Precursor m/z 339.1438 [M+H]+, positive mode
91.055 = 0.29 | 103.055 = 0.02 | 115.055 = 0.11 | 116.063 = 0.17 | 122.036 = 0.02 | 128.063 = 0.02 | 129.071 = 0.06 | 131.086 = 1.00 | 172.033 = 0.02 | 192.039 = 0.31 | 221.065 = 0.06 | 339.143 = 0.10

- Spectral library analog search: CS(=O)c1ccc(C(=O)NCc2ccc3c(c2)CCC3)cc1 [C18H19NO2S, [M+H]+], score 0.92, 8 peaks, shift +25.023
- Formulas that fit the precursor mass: C18H26O2S2 (-2.7 ppm), C16H17F3N4O (+3.2 ppm), C18H18N4O3 (-4.0 ppm), C12H24Cl2N6O (-6.9 ppm), C13H26N2O4S2 (+9.2 ppm); 55 CHNOPSFCl formulas within 10 ppm
- MolecularFormula: C16H17F3N4O
- Any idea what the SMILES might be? O=C(NCc1ccc(C2CC2)cc1)Nc1cnn(CC(F)(F)F)c1
- Instrument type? Bruker timsTOF Pro 2
- Energy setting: stepped 20/40/60 eV
- CCS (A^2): 180.8
